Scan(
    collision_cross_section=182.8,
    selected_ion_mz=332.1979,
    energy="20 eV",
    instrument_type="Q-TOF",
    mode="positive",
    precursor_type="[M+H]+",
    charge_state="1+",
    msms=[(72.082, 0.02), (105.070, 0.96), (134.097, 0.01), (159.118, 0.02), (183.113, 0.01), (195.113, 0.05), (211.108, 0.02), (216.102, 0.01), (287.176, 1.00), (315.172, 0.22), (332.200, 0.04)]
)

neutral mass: 331.1896
precursor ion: C18H26N3O3+
fragments: 315.172 C18H23N2O3+; 287.176 C17H23N2O2+; 195.113 C10H15N2O2+; 105.070 C8H9+
neutral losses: H3N (ammonia) to 315.172, CH3NO (formamide (or NH3 + CO)) to 287.176
diagnostic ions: 72.082 = valine immonium
formula: C18H25N3O3
rdbe: 8
groups: amide; lactam; benzene ring
smiles: Cc1ccc(CN2CC(C(=O)NC(C(N)=O)C(C)C)CC2=O)cc1
